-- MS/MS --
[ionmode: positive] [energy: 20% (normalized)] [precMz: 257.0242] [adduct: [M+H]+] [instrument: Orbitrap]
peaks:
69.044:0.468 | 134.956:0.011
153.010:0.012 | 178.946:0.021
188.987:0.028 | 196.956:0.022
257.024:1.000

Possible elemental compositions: C11H10Cl2N2O (-0.4 ppm), C7H13O6PS (-0.5 ppm), C10H4N6OS (+0.8 ppm), C7H11ClFN2O3P (-4.1 ppm); 20 CHNOPSFCl formulas within 5 ppm. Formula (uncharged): C11H10Cl2N2O. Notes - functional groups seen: alcohol, benzene ring, imidazole, aryl chloride. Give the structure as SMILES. OC(Cn1ccnc1)c1ccc(Cl)cc1Cl.
